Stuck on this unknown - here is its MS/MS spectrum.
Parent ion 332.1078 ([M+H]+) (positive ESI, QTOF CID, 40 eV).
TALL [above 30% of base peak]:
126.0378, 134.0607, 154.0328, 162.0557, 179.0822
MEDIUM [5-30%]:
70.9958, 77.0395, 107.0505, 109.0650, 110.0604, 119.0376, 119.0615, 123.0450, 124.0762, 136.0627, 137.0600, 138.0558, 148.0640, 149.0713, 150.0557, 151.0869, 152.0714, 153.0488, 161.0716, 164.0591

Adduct [M+H]+ -> M = 332.1078 - 1.0073 = 331.1005 Da
Taking C16H17N3O3S from the 67 candidates at 10 ppm (+4.4 ppm error, RDBE 10).
Annotated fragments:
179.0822 C9H11N2O2+, loss of C7H7NOS
164.0591 C8H8N2O2+, loss of C8H10NOS
149.0713 C8H9N2O+, loss of C8H9NO2S
148.0640 C8H8N2O+, loss of C8H10NO2S
137.0600 C8H9O2+, loss of C8H9N3OS
126.0378 C6H8NS+, loss of C10H10N2O3
109.0650 C7H9O+, loss of C9H9N3O2S
Output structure CCc1nc(Cc2nc(COc3ccc(OC)cc3)no2)cs1, formula C16H17N3O3S.
